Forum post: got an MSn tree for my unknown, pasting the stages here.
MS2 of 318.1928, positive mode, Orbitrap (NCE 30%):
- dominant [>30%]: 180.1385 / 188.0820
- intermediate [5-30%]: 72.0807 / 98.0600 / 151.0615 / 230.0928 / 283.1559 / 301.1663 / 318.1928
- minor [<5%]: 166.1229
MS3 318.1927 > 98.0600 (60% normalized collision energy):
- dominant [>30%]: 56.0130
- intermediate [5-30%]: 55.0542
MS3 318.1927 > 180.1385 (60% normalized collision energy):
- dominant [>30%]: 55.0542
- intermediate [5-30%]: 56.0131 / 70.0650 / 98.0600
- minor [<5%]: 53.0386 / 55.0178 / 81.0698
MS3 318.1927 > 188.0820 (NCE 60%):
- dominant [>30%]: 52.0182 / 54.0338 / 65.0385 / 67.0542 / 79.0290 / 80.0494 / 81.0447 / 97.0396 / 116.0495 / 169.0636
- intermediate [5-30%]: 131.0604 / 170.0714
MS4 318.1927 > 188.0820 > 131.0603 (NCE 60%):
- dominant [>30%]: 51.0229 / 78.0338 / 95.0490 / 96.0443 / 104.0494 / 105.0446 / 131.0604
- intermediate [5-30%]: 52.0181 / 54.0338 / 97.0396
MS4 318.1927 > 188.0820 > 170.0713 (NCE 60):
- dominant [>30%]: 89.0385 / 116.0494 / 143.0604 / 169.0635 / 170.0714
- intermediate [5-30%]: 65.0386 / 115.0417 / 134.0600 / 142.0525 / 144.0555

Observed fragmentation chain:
C16H24N5O2+ -(C11H16N4O)-> C5H8NO+
C16H24N5O2+ -(C5H6N4O)-> C11H18NO+
C16H24N5O2+ -(C6H14N2O)-> C10H10N3O+ -(C2H3NO)-> C8H7N2+
C16H24N5O2+ -(C6H14N2O)-> C10H10N3O+ -(H2O)-> C10H8N3+
adduct: [M+H]+
formula: C16H23N5O2
smiles: NC(=O)c1nccnc1N1CCC(CC(=O)N2CCCC2)CC1
